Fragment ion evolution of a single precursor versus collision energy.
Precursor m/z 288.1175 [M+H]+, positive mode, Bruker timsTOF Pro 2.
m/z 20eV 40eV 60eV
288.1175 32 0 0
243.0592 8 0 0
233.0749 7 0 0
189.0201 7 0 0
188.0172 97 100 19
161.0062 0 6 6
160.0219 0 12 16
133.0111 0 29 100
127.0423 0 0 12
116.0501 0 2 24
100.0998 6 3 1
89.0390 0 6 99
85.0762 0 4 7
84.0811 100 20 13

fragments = 188.0172 C10H6NOS+, 160.0219 C9H6NS+, 84.0811 C5H10N+
formula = C15H17N3OS
smiles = CN(C)C1CN(C(=O)c2ncsc2-c2ccccc2)C1
